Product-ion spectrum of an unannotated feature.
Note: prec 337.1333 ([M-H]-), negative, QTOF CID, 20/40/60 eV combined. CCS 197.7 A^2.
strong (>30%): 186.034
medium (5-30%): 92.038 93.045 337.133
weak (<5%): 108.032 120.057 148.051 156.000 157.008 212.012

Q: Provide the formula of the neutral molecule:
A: C15H22N4O3S
Q: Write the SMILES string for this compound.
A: CNS(=O)(=O)c1ccc(NC(=O)NCC2(C3CC3)CCC2)nc1
